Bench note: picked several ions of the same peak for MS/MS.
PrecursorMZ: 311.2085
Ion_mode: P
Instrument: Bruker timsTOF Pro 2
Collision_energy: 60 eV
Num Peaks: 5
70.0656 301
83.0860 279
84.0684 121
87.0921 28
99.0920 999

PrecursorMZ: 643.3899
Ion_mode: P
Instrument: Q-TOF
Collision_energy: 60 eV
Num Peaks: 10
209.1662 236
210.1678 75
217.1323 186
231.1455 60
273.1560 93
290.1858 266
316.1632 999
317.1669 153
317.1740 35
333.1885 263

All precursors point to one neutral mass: 310.2012 from 311.2085 as [M+H]+; 310.2003 from 643.3899 as [2M+Na]+.
Formula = C15H26N4O3
Fragments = from the [2M+Na]+ precursor, 316.1632 C15H23N3NaO3+; 217.1323 C13H17N2O+; 209.1662 C12H21N2O+
Smiles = O=C(N)NC(=O)CCN1CCN(C(=O)CC2CCCC2)CC1
